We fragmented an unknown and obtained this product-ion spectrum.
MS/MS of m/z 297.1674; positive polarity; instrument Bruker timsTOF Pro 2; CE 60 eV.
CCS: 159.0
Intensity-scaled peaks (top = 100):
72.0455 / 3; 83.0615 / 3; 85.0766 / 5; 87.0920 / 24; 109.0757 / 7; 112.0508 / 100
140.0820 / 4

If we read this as [M+H]+, the neutral should be 297.1674 - 1.0073 = 296.1601 Da.
Of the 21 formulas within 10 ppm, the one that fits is C12H20N6O3 (+1.5 ppm, RDBE 6).
The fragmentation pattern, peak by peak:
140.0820 C6H10N3O+, loss of C6H11N3O2
112.0508 C4H6N3O+, loss of C8H15N3O2
109.0757 C6H9N2+, loss of C6H12N4O3
87.0920 C4H11N2+, loss of C8H10N4O3
85.0766 C4H9N2+, loss of C8H12N4O3
83.0615 C4H7N2+, loss of C8H14N4O3
Cleavage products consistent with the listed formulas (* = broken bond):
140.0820 *CNC(=O)N1CCN(*)CC1
112.0508 *Cn1ncn(C)c1=O
87.0920 *N1CCN(*)CC1
85.0766 *N1CCN(*)CC1
The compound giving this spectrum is N-ethyl-4-[2-(4-methyl-5-oxo-4,5-dihydro-1H-1,2,4-triazol-1-yl)acetyl]piperazine-1-carboxamide, C12H20N6O3, SMILES CCNC(=O)N1CCN(C(=O)Cn2ncn(C)c2=O)CC1.
